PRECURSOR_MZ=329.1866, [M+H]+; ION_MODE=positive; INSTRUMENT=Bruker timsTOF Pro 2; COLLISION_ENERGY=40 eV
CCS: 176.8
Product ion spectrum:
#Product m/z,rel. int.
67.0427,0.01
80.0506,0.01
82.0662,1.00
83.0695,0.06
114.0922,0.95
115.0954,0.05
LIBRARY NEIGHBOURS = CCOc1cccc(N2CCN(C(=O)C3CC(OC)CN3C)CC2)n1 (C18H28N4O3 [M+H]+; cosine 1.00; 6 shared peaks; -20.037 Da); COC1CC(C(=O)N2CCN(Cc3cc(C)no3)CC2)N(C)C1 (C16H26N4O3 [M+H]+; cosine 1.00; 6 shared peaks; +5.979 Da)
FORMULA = C19H24N2O3
SMILES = COC1CC(C(=O)NCCOc2ccc3ccccc3c2)N(C)C1
